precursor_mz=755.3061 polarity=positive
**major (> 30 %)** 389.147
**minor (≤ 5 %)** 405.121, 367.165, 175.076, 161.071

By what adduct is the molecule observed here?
[2M+Na]+
Molecular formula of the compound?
C21H22N2O4
Give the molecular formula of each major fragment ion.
389.147 C21H22N2NaO4+
rdbe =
12
Elucidated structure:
COC(=O)CC(C)(NC(=O)c1cc2ccccc2[nH]1)c1cccc(OC)c1
MS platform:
Bruker timsTOF Pro 2
CE:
20/40/60 eV combined
CCS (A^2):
264.9
